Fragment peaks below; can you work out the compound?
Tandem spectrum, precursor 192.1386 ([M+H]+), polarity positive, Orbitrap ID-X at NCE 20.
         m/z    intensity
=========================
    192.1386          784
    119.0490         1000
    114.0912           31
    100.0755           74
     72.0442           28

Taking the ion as [M+H]+, the neutral mass is 192.1386 - 1.0073 = 191.1313 Da.
Of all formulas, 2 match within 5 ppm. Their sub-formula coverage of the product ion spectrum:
C12H17NO +1.6 ppm, 100%
C9H18FNO2 -4.4 ppm, 12%
The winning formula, C12H17NO, shows a +1.6 ppm deviation and RDBE 5.
Formulas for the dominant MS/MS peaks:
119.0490 C8H7O+, loss of diethylamine (C4H11N)
100.0755 C5H10NO+, loss of C7H8
Fragment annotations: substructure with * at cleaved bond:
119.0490 *C(=O)c1cccc(C)c1
100.0755 *C(=O)N(CC)CC
Here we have Diethyltoluamide, C12H17NO, whose SMILES is CCN(CC)C(=O)c1cccc(C)c1.
What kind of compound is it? Benzene and substituted derivatives / Toluenes
